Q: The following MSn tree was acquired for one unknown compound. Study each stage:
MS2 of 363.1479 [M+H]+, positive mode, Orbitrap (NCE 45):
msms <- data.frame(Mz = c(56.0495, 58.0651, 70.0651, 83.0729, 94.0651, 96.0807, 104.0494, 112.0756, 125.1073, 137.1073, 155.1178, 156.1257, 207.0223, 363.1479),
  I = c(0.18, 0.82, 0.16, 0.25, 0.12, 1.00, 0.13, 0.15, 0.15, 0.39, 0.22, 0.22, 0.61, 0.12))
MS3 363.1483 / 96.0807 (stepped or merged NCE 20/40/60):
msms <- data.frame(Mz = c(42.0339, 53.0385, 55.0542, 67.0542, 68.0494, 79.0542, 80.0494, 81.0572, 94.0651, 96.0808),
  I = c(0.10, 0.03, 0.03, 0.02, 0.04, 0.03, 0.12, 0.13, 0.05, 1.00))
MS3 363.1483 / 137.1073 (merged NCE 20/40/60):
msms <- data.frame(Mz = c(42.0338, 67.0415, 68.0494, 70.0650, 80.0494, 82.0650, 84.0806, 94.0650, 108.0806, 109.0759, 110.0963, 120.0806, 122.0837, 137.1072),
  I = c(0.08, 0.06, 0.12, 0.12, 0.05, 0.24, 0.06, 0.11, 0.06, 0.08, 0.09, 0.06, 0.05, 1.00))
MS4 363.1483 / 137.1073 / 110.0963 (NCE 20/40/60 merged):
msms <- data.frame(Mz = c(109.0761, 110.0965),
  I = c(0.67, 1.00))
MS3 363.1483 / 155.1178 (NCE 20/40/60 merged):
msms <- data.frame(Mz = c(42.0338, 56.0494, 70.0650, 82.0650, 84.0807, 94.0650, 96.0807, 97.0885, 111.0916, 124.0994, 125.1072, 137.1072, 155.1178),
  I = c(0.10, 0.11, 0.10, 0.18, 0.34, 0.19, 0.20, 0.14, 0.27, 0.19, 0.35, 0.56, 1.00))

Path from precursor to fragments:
C17H23N4O3S+, minus C11H13N3O3S gives C6H10N+
C17H23N4O3S+, minus C9H10N2O3S gives C8H13N2+, minus CHN gives C7H12N+
C17H23N4O3S+, minus C9H8N2O2S gives C8H15N2O+
Question: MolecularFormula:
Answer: C17H22N4O3S
Question: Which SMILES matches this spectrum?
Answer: CN1CCC2OCCN(S(=O)(=O)c3cnn(-c4ccccc4)c3)C2C1
